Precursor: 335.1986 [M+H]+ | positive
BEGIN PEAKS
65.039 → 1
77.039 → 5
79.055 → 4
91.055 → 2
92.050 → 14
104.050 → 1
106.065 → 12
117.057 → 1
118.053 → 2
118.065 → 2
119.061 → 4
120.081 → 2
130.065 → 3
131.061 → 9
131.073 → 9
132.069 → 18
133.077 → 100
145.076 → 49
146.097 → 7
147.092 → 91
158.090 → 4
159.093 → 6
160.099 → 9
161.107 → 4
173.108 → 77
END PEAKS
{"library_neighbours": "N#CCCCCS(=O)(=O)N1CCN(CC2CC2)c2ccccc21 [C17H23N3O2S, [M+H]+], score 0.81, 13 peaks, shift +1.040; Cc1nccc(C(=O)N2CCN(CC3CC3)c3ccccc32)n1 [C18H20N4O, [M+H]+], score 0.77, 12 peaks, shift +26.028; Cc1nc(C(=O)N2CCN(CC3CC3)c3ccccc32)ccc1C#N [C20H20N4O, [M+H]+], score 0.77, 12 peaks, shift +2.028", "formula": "C19H22N6", "name": "1,3-dimethyl-5-[(1-phenyl-1H-1,2,3,4-tetrazol-5-yl)methyl]-2,3,4,5-tetrahydro-1H-1,5-benzodiazepine", "smiles": "CC1CN(C)c2ccccc2N(Cc2nnnn2-c2ccccc2)C1", "instrument": "Bruker timsTOF Pro 2", "collision_energy": "60 eV", "ccs": "180.6"}
